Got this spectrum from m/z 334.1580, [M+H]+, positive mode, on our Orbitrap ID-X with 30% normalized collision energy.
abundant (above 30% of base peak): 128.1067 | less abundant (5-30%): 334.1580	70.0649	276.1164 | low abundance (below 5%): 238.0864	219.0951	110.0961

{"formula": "C17H23N3O2S", "smiles": "C1(C)CN(CC(=O)Nc2sc3c(c2C#N)CCCC3)CC(C)O1"}
